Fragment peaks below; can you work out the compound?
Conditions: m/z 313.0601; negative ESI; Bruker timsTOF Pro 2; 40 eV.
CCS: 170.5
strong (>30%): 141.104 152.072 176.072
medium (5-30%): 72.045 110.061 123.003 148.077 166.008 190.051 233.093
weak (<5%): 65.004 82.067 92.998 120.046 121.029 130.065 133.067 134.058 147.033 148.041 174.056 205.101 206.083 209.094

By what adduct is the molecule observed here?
[M-H]-
What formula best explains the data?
C13H15ClN2O5
Candidate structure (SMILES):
CNC(=O)C1CCC(C(=O)O)N(C(=O)c2ccc(Cl)o2)C1
